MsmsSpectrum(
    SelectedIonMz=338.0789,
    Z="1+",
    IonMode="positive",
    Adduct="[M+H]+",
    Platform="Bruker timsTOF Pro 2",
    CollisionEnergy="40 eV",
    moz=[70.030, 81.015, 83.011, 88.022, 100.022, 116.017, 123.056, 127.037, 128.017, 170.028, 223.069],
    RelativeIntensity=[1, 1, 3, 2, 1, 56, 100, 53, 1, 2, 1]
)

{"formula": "C12H14F3N3O3S", "groups": "thiazole, trifluoromethyl", "smiles": "Cc1csc(=O)n1CCc1nc(C(C)OCC(F)(F)F)no1"}
